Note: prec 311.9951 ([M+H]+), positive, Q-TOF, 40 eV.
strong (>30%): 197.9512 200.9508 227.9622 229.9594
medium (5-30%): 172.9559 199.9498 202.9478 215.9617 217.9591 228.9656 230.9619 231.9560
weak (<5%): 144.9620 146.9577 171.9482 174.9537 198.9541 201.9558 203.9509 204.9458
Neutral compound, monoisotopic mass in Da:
310.9864
Exercise: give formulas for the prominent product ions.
227.9622 C9H4Cl2NO2+, 215.9617 C8H4Cl2NO2+, 200.9508 C8H3Cl2O2+, 197.9512 C8H2Cl2NO+, 172.9559 C7H3Cl2O+
Peak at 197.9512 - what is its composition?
C8H2Cl2NO+
Neutral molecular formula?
C12H7Cl2N3O3
Q: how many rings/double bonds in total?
10
What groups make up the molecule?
imide, benzene ring, aryl chloride
Structure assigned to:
5,6-dichloro-2-[(3-methyl-1,2,4-oxadiazol-5-yl)methyl]-2,3-dihydro-1H-isoindole-1,3-dione
Which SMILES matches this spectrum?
Cc1noc(CN2C(=O)c3cc(Cl)c(Cl)cc3C2=O)n1
